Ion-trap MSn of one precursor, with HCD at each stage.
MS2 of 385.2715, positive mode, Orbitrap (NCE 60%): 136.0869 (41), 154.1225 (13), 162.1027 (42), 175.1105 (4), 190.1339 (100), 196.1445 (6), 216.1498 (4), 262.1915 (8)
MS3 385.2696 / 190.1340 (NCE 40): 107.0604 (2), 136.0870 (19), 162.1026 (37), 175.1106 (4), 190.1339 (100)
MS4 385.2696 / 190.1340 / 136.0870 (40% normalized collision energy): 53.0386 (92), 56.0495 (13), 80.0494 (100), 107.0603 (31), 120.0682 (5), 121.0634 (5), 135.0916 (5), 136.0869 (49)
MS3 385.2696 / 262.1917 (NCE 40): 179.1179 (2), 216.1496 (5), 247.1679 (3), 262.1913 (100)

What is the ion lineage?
C21H33N6O+, minus C10H17N3O gives C11H16N3+, minus C4H6 gives C7H10N3+
C21H33N6O+, minus C6H9N3 gives C15H24N3O+
{"adduct": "[M+H]+", "formula": "C21H32N6O", "smiles": "n1cnc(N2CCCC(Nc3cc(COC)nc(C(C)(C)C)n3)C2)cc1CC"}
